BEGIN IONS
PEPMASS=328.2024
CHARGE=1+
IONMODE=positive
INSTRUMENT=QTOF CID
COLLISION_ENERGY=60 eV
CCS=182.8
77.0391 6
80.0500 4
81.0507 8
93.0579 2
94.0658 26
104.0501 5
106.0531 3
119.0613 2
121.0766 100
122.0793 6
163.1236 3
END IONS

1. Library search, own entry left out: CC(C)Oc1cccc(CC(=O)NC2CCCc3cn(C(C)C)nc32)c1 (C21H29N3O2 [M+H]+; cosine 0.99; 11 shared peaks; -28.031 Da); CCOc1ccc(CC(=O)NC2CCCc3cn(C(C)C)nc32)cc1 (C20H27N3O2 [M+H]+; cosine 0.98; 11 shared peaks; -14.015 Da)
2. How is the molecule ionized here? [M+H]+
3. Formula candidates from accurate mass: C19H25N3O2 (+1.4 ppm), C16H29ClF3N (+3.2 ppm), C14H25F4N3O (+5.3 ppm), C12H30FN5S2 (+7.5 ppm), C15H31ClFNO3 (-7.7 ppm); 27 CHNOPSFCl formulas within 10 ppm
4. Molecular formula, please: C19H25N3O2
5. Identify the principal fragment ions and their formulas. 163.1236 C10H15N2+; 121.0766 C7H9N2+; 104.0501 C7H6N+; 94.0658 C6H8N+; 80.0500 C5H6N+; 77.0391 C6H5+
6. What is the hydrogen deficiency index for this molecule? 9
7. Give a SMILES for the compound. COc1ccc(CC(=O)NC2CCCc3cn(C(C)C)nc32)cc1
